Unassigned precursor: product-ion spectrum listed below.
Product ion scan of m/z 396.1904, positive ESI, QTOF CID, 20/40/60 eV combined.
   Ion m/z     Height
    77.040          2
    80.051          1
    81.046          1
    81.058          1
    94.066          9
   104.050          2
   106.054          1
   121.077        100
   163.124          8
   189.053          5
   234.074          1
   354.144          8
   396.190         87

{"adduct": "[M+H]+", "formula": "C20H24F3N3O2", "smiles": "C1CCC(NC(=O)Cc2cccc(OCC(F)(F)F)c2)c2c1cnn2C(C)C"}
